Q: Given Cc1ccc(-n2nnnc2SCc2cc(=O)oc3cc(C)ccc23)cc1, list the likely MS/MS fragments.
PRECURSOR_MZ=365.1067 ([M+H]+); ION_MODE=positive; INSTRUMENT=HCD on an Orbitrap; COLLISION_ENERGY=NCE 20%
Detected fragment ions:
abundant, 30-100%: 205.0316 [C11H9O2S+]
less abundant, 5-30%: 177.0368 [C10H9OS+]; 149.0418 [C9H9S+]
low abundance, 0-5%: 164.0401; 158.0598; 131.0683; 130.0650
